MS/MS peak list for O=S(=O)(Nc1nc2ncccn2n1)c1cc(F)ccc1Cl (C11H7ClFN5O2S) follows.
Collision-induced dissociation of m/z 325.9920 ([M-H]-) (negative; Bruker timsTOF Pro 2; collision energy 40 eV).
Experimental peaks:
92.025 22
105.033 49
119.036 14 C5H3N4-
128.991 46 C6H3ClF-
134.047 100 C5H4N5-
168.997 16
192.953 28
232.959 13
